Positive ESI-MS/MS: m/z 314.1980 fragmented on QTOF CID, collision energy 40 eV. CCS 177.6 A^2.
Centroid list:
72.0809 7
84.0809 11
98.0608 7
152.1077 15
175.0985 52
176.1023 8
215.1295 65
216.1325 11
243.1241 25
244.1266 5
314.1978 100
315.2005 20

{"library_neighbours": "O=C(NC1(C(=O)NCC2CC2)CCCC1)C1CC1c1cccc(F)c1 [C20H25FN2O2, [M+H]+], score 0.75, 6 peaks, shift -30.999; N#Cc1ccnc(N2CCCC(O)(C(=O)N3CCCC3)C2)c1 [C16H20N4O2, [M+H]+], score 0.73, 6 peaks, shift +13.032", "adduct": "[M+H]+", "formula": "C17H23N5O", "fragments": "243.1241 C13H15N4O+; 215.1295 C12H15N4+; 175.0985 C9H11N4+; 152.1077 C9H14NO+; 84.0809 C5H10N+", "smiles": "Cc1nn(C)c2nccc(N3CCC(C(=O)N4CCCC4)C3)c12"}
